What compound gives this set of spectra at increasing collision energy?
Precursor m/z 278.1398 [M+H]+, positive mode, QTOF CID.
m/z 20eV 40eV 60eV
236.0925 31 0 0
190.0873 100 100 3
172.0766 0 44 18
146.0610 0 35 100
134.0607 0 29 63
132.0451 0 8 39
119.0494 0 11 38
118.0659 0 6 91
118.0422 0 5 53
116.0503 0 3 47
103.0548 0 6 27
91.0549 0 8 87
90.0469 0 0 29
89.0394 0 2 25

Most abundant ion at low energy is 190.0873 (C11H12NO2+); at high energy it is 146.0610 (C9H8NO+).
Provide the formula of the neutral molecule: C15H19NO4
What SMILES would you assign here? CC(C)OC(=O)C(C)(O)CN1Cc2ccccc2C1=O
Identified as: propan-2-yl 2-hydroxy-2-methyl-3-(1-oxo-2,3-dihydro-1H-isoindol-2-yl)propanoate
